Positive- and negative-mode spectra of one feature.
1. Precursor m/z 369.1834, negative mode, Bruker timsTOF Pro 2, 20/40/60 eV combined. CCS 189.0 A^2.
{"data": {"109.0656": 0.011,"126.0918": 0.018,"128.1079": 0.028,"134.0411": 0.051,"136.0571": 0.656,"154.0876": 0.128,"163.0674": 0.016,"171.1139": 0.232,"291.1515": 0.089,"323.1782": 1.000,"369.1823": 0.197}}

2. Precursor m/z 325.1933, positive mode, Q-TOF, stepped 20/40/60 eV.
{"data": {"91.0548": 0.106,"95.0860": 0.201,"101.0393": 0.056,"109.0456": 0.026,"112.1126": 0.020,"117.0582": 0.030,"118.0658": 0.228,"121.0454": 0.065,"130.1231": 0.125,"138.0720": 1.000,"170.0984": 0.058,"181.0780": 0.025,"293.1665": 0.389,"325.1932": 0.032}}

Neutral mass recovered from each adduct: 324.1852 from 369.1834 as [M+HCOO]-; 324.1860 from 325.1933 as [M+H]+.
- What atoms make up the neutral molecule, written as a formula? C17H25FN2O3
- Can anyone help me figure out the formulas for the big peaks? from the [M+H]+ precursor, 293.1665 C16H22FN2O2+, 138.0720 C8H9FN+, 130.1231 C7H16NO+, 95.0860 C7H11+, 91.0548 C7H7+
- Connectivity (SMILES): COC(CNC(=O)NC1CCCCC1CO)c1ccc(F)cc1
